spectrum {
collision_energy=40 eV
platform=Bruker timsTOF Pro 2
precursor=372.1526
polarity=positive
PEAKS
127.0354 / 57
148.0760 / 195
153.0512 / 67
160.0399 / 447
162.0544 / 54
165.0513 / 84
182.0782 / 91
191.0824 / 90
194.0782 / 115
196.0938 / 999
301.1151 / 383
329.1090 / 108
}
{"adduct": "[M+H]+", "neutral_mass": "371.1445", "precursor_ion": "C20H20F2N3O2+", "fragments": "329.1090 C18H15F2N2O2+; 301.1151 C17H15F2N2O+; 196.0938 C11H12F2N+; 194.0782 C11H10F2N+; 160.0399 C9H6NO2+", "formula": "C20H19F2N3O2", "rdbe": "12", "groups": "amide; tertiary amine; benzene ring; pyridine; pyrrolidine; furan; aryl fluoride", "smiles": "Cc1ccc2oc(C(=O)NC3CCN(C)C3c3ccc(F)c(F)c3)cc2n1"}
